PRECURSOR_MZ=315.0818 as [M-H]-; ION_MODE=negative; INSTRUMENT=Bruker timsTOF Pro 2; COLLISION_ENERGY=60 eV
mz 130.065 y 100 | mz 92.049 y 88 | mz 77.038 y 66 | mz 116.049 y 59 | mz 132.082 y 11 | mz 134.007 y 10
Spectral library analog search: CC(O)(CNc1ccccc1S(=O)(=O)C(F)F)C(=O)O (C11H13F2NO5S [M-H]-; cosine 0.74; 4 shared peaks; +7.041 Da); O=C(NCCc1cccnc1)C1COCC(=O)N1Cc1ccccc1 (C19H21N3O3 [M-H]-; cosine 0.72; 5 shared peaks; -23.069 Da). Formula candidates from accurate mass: C16H16N2O3S (+2.9 ppm), C9H16F3N4O3P (-6.8 ppm), C16H19ClF2S (+8.4 ppm), C9H17FN2O9 (-8.6 ppm), C21H16OS (-9.8 ppm); 65 CHNOPSFCl formulas within 10 ppm. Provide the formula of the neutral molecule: C16H16N2O3S. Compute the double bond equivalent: 10. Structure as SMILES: O=C(Nc1ccccc1)N1CCS(=O)(=O)c2ccccc2C1. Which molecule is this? 1,1-dioxo-N-phenyl-2,3,4,5-tetrahydro-1lambda6,4-benzothiazepine-4-carboxamide.
